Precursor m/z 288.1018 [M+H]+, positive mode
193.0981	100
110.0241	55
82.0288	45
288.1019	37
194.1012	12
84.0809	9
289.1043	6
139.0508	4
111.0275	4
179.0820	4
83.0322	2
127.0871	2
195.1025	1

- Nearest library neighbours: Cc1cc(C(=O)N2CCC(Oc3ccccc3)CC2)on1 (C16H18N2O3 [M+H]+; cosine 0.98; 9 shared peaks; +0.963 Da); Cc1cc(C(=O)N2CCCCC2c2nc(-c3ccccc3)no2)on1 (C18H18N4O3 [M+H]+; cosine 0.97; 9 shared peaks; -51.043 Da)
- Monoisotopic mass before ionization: 287.0940
- Formula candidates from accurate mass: C11H17N3O4S (+1.9 ppm), C10H19ClFNO5 (+3.3 ppm), C9H22NO5PS (-3.9 ppm), C10H22ClNO4S (-4.5 ppm), C12H18NO5P (+7.9 ppm); 39 CHNOPSFCl formulas within 10 ppm
- what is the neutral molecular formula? C11H17N3O4S
- Assigned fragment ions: 193.0981 C10H13N2O2+; 139.0508 C6H7N2O2+; 110.0241 C5H4NO2+; 84.0809 C5H10N+; 82.0288 C4H4NO+
- Diagnostic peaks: 84.0809 = tetrahydropyridinium (piperidine type)
- Give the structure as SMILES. CS(=O)(=O)NC1CCCN(C(=O)c2cc(C)no2)C1
- Instrument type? Bruker timsTOF Pro 2
- Energy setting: stepped 20/40/60 eV
- Collision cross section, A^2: 161.1
